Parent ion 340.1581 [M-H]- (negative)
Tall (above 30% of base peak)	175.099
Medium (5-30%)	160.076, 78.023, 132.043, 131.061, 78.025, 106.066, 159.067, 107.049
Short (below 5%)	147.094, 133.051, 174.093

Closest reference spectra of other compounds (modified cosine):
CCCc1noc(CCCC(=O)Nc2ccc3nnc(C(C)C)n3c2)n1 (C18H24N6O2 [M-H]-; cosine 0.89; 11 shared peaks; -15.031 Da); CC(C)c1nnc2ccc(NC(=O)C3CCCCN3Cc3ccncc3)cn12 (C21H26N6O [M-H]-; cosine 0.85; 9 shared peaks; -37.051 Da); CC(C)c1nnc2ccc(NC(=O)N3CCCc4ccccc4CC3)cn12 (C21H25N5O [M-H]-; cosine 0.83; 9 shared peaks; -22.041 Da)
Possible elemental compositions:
C10H22ClF2N9 (-0.3 ppm), C18H20FN5O (+0.6 ppm), C10H21F6N5O (+1.0 ppm), C10H21F2N7O4 (+9.0 ppm); 37 CHNOPSFCl formulas within 10 ppm
Chemical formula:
C18H20FN5O
Best-matching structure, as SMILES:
c1(F)cccc(CCNC(=O)Nc2ccc3nnc(C(C)C)n3c2)c1
Instrument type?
Bruker timsTOF Pro 2
Energy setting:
60 eV
Collision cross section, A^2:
190.2
